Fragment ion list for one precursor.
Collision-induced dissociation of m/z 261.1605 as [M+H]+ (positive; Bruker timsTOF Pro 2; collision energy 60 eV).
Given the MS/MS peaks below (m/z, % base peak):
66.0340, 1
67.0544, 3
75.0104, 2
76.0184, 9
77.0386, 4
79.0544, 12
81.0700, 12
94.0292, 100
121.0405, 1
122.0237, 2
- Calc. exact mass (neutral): 260.1525
- What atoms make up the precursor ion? C15H21N2O2+
- Base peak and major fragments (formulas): 94.0292 C5H4NO+; 81.0700 C6H9+; 79.0544 C6H7+
- Label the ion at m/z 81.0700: C6H9+
- To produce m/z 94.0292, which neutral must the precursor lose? C10H17NO
- Which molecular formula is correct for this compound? C15H20N2O2
- How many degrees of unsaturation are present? 7
- Which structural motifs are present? amide; phenol; pyridine; pyrrolidine
- What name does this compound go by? 2-(2-cyclopentylpyrrolidine-1-carbonyl)pyridin-4-ol
- Enter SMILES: O=C(c1cc(O)ccn1)N1CCCC1C1CCCC1
